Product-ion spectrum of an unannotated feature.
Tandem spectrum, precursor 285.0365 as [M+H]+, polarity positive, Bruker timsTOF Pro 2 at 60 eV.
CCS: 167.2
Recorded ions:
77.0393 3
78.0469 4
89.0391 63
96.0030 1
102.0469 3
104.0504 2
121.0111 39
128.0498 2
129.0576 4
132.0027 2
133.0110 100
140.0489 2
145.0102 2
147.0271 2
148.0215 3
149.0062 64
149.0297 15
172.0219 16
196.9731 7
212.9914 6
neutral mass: 284.0289
diagnostic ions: 77.0393 = phenyl
formula: C11H12N2O3S2
rdbe: 7
smiles: COCc1nc(-c2ccc(S(N)(=O)=O)cc2)cs1
